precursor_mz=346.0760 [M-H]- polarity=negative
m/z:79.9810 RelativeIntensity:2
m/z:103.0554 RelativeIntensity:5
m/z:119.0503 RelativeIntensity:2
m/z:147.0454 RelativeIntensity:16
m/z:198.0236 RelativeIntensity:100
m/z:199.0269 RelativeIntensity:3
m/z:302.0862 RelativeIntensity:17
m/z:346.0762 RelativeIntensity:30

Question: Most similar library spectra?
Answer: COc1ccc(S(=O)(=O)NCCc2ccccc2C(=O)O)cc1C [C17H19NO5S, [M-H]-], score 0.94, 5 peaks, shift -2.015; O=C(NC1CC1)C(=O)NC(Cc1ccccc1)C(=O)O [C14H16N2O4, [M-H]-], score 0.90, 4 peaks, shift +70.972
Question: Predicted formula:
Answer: C17H17NO5S
Question: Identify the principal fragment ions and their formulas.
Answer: 302.0862 C16H16NO3S-, 198.0236 C8H8NO3S-, 147.0454 C9H7O2-, 103.0554 C8H7-
Question: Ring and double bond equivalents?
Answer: 10
Question: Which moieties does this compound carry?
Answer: carboxylic acid, sulfonamide, benzene ring
Question: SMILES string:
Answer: O=C(O)c1ccccc1CCNS(=O)(=O)c1ccc2c(c1)CCO2
Question: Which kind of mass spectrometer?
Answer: Bruker timsTOF Pro 2
Question: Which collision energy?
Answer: stepped 20/40/60 eV
Question: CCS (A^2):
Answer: 171.9
